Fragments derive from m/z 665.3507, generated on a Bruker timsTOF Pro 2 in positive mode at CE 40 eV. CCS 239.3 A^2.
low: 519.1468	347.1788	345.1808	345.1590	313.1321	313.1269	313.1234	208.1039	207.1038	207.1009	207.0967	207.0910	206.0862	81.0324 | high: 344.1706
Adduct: [2M+Na]+
Formula: C15H23N5O3
Name: 1-[2-(3-{[2-(dimethylamino)pyridin-3-yl]oxy}pyrrolidin-1-yl)-2-oxoethyl]-3-methylurea
Smiles: CNC(=O)NCC(=O)N1CCC(Oc2cccnc2N(C)C)C1
